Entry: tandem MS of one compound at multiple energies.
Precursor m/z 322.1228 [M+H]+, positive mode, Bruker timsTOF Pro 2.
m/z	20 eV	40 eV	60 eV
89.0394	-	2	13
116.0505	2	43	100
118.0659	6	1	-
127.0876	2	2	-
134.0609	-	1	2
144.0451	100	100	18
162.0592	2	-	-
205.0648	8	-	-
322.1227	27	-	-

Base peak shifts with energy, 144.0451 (C9H6NO+) first, then 116.0505 (C8H6N+) at the top of the ramp.
Q: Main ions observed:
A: 144.0451 C9H6NO+, 116.0505 C8H6N+
Q: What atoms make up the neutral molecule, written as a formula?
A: C15H19N3O3S
Q: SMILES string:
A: CS(=O)(=O)N1CCCC1CNC(=O)c1cccc2cc[nH]c12
Q: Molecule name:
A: N-{[(2R)-1-methanesulfonylpyrrolidin-2-yl]methyl}-1H-indole-7-carboxamide
